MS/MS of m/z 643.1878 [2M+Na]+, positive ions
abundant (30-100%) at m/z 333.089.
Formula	C14H18N2O4S
Precursor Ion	C28H36N4NaO8S2+
Instrument	Bruker timsTOF Pro 2
Collision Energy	40 eV
Ccs	244.4
